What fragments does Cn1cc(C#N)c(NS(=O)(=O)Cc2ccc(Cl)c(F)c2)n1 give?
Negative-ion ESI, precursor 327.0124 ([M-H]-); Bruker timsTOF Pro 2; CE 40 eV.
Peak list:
tall [>30%]: m/z 119.0358 [C5H3N4-] / 120.0431 / 92.0246 [C4H2N3-]
medium [5-30%]: m/z 128.9905 [C6H3ClF-] / 77.0135 [C4HN2-]
short [<5%]: m/z 90.0090 [C4N3-] / 211.0423
